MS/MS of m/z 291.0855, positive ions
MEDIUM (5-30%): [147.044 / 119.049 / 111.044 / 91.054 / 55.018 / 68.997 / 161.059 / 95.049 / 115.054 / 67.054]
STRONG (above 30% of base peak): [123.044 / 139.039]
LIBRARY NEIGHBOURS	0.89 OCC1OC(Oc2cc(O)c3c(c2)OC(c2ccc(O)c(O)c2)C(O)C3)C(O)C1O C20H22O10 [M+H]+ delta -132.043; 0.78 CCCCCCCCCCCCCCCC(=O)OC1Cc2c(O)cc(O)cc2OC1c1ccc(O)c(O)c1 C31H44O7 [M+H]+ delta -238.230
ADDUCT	[M+H]+
CANDIDATE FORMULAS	C10H21Cl2FN2S (-1.5 ppm), C10H14F4O5 (+1.7 ppm), C15H14O6 (-2.8 ppm); 23 CHNOPSFCl formulas within 5 ppm
FORMULA	C15H14O6
CLASS	Flavonoids / Flavans
SMILES	c1cc(O)c(O)cc1C1Oc2cc(O)cc(O)c2CC1O
NAME	(+)-catechin
REPORTED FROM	Camellia sinensis, Vitis vinifera and 508 more
INSTRUMENT	Orbitrap ID-X
COLLISION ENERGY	NCE 60%
